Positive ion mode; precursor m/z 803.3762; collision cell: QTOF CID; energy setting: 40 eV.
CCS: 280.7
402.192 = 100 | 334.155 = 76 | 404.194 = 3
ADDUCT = [2M+H]+
FORMULA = C23H23N5O2
FRAGMENTS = 402.192 C23H24N5O2+; 334.155 C20H20N3O2+
RDBE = 15
SMILES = COc1ccc(-c2nn(-c3ccccc3)cc2C(=O)NCCCn2ccnc2)cc1
